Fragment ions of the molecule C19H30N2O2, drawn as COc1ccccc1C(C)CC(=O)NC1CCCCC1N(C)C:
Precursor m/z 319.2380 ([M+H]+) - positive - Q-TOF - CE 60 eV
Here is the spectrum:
m/z 77.0392; I 23; ann C6H5+
m/z 79.0547; I 35; ann C6H7+
m/z 81.0705; I 16; ann C6H9+
m/z 84.0812; I 5; ann C5H10N+
m/z 91.0549; I 7; ann C7H7+
m/z 98.0970; I 29; ann C6H12N+
m/z 103.0547; I 30; ann C8H7+
m/z 105.0704; I 100; ann C8H9+
m/z 120.0578; I 14; ann C8H8O+
m/z 126.1286; I 13; ann C8H16N+
m/z 135.0812; I 96; ann C9H11O+
CCS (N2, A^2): 174.1
